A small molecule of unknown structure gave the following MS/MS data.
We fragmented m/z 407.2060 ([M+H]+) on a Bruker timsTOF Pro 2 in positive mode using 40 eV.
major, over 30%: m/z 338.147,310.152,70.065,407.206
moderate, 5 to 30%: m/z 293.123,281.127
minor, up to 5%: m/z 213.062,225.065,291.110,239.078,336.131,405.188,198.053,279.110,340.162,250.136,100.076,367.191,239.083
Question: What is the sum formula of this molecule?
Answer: C21H25F3N4O
Question: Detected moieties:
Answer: amide, secondary amine, aniline nitrogen, benzene ring, pyridine, piperidine, pyrrolidine
Question: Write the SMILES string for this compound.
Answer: O=C(NCC1CCCN(c2cc(C(F)(F)F)nc3ccccc23)C1)C1CCCN1
